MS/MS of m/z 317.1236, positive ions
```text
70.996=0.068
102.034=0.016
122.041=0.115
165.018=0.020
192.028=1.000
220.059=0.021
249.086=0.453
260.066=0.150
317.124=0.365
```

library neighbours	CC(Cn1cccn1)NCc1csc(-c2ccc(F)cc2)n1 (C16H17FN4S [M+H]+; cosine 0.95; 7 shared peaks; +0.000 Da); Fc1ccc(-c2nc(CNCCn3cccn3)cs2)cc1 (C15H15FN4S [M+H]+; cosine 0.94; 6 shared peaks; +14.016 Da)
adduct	[M+H]+
candidate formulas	C16H17FN4S (+1.7 ppm), C12H26Cl2N2OS (+6.4 ppm), C12H23ClF2N2OS (-7.7 ppm); 52 CHNOPSFCl formulas within 10 ppm
formula	C16H17FN4S
fragments	249.086 C13H14FN2S+, 192.028 C10H7FNS+
smiles	CC(Cn1cccn1)NCc1csc(-c2ccccc2F)n1
instrument	Bruker timsTOF Pro 2
collision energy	20/40/60 eV combined
ccs	172.8
